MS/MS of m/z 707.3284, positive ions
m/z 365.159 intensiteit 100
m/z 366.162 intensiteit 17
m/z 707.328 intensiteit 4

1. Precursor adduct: [2M+Na]+
2. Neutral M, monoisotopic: 342.1692
3. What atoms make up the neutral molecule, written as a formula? C18H22N4O3
4. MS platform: Bruker timsTOF Pro 2
5. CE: 20 eV
6. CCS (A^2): 268.7
